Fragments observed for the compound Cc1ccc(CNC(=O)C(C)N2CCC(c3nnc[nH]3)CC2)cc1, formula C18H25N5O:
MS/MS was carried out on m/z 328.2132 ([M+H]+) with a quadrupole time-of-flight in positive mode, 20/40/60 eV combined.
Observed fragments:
105.0702 3
108.0560 4
110.0967 10
122.0716 22
136.0873 9
151.1235 2
179.1297 100
328.2136 38
Ion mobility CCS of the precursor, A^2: 187.1
